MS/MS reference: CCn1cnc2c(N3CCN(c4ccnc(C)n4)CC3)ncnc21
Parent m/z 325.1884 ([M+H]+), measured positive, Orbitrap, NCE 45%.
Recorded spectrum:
216.124 : 100 / 136.087 : 69 / 190.109 : 46 / 176.093 : 21 / 150.102 : 13 / 162.102 : 10 / 325.188 : 9 / 188.093 : 4
